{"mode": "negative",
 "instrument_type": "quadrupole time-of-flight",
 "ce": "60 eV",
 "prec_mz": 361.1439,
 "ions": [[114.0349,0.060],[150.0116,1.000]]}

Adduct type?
[M-H]-
Monoisotopic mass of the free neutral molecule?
362.1510
Formula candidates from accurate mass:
C18H23ClN4O2 (+0.6 ppm), C21H24F2OS (-1.1 ppm), C15H26F4O3S (-7.5 ppm), C17H28FO3PS (+8.5 ppm), C14H18F4N6O (+9.3 ppm); 85 CHNOPSFCl formulas within 10 ppm
Give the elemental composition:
C18H23ClN4O2
Structure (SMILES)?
CCN(CC)C(=O)N1CCN(C(=O)c2cc3cc(Cl)ccc3[nH]2)CC1
